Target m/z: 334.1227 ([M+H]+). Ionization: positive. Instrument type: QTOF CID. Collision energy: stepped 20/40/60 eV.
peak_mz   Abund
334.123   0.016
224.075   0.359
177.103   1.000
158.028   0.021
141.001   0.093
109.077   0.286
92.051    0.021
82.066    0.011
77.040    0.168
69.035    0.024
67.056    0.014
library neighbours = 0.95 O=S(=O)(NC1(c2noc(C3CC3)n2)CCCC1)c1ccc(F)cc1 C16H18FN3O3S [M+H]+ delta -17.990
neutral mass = 333.1147
formula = C16H19N3O3S
precursor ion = C16H20N3O3S+
fragments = 224.075 C11H14NO2S+; 177.103 C10H13N2O+; 141.001 C6H5O2S+; 109.077 C6H9N2+; 77.040 C6H5+
diagnostic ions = 77.040 = phenyl
groups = sulfonamide, benzene ring
smiles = O=S(=O)(NC1(c2noc(C3CC3)n2)CCCC1)c1ccccc1
name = N-[1-(5-cyclopropyl-1,2,4-oxadiazol-3-yl)cyclopentyl]benzenesulfonamide
